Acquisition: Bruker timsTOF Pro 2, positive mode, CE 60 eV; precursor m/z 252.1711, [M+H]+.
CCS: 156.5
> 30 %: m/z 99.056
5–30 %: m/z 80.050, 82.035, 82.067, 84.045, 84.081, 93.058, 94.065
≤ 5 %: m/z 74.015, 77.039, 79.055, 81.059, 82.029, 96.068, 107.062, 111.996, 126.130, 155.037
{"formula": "C13H21N3O2", "groups": "amide, urea", "smiles": "NC(=O)NC1(C(=O)N(C2CCC2)C2CCC2)CC1"}
